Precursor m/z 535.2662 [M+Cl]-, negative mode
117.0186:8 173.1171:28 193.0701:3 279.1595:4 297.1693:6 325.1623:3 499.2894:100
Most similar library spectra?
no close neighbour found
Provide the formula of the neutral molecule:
C26H44O9
Losses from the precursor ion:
ClH (hydrogen chloride) to 499.2894
Classify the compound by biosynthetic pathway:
Polyketides > Linear polyketides
Enter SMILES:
CC(=CC(=O)OCCCCCCCCC(=O)O)CC1OCC(CC2OC2C(C)C(C)O)C(O)C1O
What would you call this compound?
Mupirocin
What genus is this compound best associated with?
Pseudomonas
Instrument:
Orbitrap ID-X
Energy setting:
20% (normalized)
